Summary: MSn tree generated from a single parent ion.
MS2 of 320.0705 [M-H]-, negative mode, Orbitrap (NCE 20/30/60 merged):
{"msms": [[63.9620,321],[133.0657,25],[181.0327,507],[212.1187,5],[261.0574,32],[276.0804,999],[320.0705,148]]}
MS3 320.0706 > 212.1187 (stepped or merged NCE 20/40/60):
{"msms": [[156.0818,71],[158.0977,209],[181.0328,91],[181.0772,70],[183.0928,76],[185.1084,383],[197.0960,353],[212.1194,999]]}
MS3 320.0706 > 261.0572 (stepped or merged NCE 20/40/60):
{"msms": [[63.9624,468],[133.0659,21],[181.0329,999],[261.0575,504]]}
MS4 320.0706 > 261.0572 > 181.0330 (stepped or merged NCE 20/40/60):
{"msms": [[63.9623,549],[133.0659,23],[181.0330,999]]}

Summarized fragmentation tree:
C14H14N3O4S- -(C2H3O2)-> C12H11N3O2S- -(C3H2N3)-> C9H9O2S-
formula	C14H15N3O4S
smiles	Cn1ncc(NS(=O)(=O)c2ccc3c(c2)CCC3)c1C(=O)O
